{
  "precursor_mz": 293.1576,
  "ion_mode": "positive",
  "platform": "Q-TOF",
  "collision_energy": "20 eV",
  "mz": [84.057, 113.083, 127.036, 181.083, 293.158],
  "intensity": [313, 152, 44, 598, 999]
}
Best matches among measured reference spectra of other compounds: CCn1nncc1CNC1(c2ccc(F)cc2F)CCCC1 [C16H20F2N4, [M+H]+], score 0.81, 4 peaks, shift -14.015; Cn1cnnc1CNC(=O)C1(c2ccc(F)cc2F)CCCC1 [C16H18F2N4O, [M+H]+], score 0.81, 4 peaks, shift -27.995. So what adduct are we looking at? [M+H]+. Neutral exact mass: 292.1500. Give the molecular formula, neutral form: C15H18F2N4. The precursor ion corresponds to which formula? C15H19F2N4+. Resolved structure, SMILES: Cn1nncc1CNC1(c2ccc(F)cc2F)CCCC1.
